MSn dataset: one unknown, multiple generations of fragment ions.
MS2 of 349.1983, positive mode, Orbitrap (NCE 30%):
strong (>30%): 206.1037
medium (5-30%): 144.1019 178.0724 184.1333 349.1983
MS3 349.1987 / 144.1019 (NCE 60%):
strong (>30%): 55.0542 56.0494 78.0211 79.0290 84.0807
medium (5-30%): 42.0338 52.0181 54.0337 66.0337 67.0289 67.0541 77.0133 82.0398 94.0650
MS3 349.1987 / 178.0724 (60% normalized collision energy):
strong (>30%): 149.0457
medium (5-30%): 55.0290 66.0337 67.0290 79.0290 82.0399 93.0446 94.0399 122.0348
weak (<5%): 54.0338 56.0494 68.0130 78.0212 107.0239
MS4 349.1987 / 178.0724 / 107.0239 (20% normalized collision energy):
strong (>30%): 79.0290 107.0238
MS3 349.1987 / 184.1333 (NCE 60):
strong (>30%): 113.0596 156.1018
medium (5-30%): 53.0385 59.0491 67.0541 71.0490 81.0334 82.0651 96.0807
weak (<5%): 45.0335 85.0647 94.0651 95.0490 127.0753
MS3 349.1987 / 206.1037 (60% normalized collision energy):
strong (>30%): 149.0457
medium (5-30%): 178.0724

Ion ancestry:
C16H25N6O3+, minus C9H11N5O gives C7H14NO2+
C16H25N6O3+, minus C9H17NO2 gives C7H8N5O+
C16H25N6O3+, minus C6H7N5O gives C10H18NO2+
C16H25N6O3+, minus C7H13NO2 gives C9H12N5O+
1. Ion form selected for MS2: [M+H]+
2. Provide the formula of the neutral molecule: C16H24N6O3
3. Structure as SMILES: C1CC(C(=O)OC)CCN1CCCNc1nc2c(cnn2C)c(=O)[nH]1
